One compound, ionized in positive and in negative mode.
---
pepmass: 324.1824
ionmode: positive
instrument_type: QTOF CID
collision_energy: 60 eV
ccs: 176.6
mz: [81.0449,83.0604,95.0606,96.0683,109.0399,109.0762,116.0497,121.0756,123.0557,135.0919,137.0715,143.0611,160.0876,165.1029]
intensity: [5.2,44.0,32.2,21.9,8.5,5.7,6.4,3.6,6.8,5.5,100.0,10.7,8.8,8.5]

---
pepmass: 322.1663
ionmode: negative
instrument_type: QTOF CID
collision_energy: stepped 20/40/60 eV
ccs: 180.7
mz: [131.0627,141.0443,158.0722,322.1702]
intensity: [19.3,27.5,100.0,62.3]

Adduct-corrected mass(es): 323.1751 from 324.1824 as [M+H]+; 323.1736 from 322.1663 as [M-H]-.
Question: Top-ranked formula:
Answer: C18H21N5O
Question: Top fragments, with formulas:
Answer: from the [M-H]- precursor, 158.0722 C9H8N3-; 131.0627 C8H7N2-
Question: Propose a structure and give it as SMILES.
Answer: Cc1cccc2c(NC3CCCOC3c3nccn3C)ncnc12
Question: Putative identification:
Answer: 8-methyl-N-[(2S,3S)-2-(1-methyl-1H-imidazol-2-yl)oxan-3-yl]quinazolin-4-amine
